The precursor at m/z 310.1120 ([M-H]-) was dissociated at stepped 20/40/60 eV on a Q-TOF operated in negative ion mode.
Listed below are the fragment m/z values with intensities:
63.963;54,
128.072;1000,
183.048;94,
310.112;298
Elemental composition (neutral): C15H21NO4S
What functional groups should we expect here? carboxylic acid, sulfonamide, benzene ring, piperidine
Structure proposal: CCc1ccc(CS(=O)(=O)N2CCCCC2C(=O)O)cc1
